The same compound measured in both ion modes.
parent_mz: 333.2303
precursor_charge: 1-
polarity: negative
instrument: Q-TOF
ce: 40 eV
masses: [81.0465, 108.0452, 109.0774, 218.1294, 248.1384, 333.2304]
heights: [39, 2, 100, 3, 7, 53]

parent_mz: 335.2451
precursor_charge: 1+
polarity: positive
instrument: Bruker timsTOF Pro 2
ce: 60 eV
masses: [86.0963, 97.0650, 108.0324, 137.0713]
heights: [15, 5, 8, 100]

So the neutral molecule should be 334.2376 from 333.2303 as [M-H]-; 334.2378 from 335.2451 as [M+H]+.
{"formula": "C18H30N4O2", "fragments": "from the [M+H]+ precursor, 137.0713 C7H9N2O+; 108.0324 C5H4N2O+; 97.0650 C6H9O+; 86.0963 C5H12N+", "smiles": "CCCc1cc(C(=O)NCC2(N3CCCCC3)CCOCC2)[nH]n1"}
